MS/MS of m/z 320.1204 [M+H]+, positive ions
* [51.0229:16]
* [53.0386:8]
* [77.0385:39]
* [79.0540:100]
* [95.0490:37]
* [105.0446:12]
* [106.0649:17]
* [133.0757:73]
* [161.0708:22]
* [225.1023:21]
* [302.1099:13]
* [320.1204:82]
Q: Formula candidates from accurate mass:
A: C16H15F2N3O2 (-0.3 ppm), C11H21N5O2S2 (-1.7 ppm), C11H16ClF2N7 (+2.3 ppm), C19H14FN3O (+3.2 ppm); 27 CHNOPSFCl formulas within 5 ppm
Q: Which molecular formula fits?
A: C16H15F2N3O2
Q: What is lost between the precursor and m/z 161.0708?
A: C7H7F2NO
Q: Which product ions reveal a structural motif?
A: 77.0385 = phenyl
Q: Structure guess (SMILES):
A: O=C(Nc1cccc(OC(F)F)c1)c1ncnc2c1CCCC2
Q: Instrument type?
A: Orbitrap ID-X, MSn scans merged into one pseudo-MS2
Q: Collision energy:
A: stepped or merged NCE 20/40/45/60
